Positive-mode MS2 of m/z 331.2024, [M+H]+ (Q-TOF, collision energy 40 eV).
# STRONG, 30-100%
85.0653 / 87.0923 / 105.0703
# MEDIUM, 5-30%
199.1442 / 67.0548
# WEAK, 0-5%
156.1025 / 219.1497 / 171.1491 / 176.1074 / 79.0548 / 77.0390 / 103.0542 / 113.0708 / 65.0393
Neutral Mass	330.1943
Precursor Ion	C19H27N2O3+
Fragments	199.1442 C10H19N2O2+, 105.0703 C8H9+, 87.0923 C4H11N2+, 85.0653 C5H9O+, 67.0548 C5H7+
Diagnostic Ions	77.0390 = phenyl
Formula	C19H26N2O3
Rdbe	8
Groups	amide; benzene ring; piperazine
Smiles	Cc1ccc(CC(=O)N2CCN(C(=O)C3CCCCO3)CC2)cc1
